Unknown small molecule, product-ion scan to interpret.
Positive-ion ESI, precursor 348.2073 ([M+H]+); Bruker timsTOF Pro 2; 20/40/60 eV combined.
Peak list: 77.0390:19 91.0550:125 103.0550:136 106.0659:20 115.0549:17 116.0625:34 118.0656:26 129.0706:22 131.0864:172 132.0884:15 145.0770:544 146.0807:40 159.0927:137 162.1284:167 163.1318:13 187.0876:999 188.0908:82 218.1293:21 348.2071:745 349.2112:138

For [M+H]+ the neutral molecule weighs 348.2073 - 1.0073 = 347.2000.
Formula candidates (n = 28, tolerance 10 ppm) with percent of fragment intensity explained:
C22H25N3O +0.8 ppm, 89%
C19H26FN3O2 -2.5 ppm, 90%
C19H29N3OS -9.0 ppm, 89%
Coverage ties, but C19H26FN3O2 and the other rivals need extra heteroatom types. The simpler C22H25N3O is right (+0.8 ppm; RDBE 12).
Fragment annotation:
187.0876 C11H11N2O+, loss of C11H15N
162.1284 C11H16N+, loss of C11H10N2O
159.0927 C10H11N2+, loss of C12H15NO
145.0770 C9H9N2+, loss of C13H17NO
131.0864 C10H11+, loss of C12H15N3O
103.0550 C8H7+, loss of C14H19N3O
91.0550 C7H7+, loss of C15H19N3O
Fragment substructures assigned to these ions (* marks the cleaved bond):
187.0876 *C(=O)CCc1nc2c(C)cccc2[nH]1
162.1284 *N(C)CC1(c2ccccc2)CC1
159.0927 *CCc1nc2c(C)cccc2[nH]1
145.0770 *Cc1nc2c(C)cccc2[nH]1
The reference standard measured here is N-methyl-3-(4-methyl-1H-1,3-benzodiazol-2-yl)-N-[(1-phenylcyclopropyl)methyl]propanamide, C22H25N3O, Cc1cccc2[nH]c(CCC(=O)N(C)CC3(c4ccccc4)CC3)nc12.
